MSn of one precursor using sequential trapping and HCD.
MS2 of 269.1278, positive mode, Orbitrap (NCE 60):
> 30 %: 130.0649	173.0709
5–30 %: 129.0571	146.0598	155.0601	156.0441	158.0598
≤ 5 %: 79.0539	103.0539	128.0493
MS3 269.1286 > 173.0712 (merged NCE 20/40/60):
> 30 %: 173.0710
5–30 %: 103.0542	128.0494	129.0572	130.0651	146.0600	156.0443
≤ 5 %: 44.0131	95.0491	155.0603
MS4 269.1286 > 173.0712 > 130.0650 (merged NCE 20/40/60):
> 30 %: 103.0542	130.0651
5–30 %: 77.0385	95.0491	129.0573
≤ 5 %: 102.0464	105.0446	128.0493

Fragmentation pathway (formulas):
C16H17N2O2+ -(C6H8O)-> C10H9N2O+ -(CHNO)-> C9H8N+
1. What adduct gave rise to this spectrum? [M+H]+
2. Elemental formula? C16H16N2O2
3. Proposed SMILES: O=C(NC1C=CC(CO)C1)c1cccc2cnccc12
